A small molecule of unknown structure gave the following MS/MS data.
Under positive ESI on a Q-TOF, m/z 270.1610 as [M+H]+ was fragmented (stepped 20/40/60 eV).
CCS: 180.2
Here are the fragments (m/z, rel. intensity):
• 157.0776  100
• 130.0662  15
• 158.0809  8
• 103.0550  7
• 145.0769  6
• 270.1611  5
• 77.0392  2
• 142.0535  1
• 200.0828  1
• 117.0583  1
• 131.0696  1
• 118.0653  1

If [M+H]+ is correct, the neutral compound is 270.1610 - 1.0073 = 269.1537 Da.
formula_candidates=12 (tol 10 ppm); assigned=C16H19N3O; error=+3.4 ppm; rdbe=9
Peak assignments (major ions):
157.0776 C10H9N2+, loss of C6H11NO
145.0769 C9H9N2+, loss of C7H11NO
130.0662 C9H8N+, loss of C7H12N2O
Fragment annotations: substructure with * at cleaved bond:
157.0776 *Cc1ccc(-c2c[nH]cn2)cc1
145.0769 *c1ccc(-c2c[nH]cn2)cc1
What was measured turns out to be CC1(CC(=O)NCc2ccc(-c3c[nH]cn3)cc2)CC1, i.e. C16H19N3O.
